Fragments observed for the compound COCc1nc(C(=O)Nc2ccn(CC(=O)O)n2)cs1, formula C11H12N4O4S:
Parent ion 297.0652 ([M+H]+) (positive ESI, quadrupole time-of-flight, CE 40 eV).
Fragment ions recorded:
INTENSE (above 30% of base peak): 156.0120. MODERATE (5-30%): 96.0563, 98.0062, 174.0225, 248.0377, 279.0547. FAINT (below 5%): 81.0449, 180.0237, 203.0393, 207.0340.
Ion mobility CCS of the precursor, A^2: 168.4
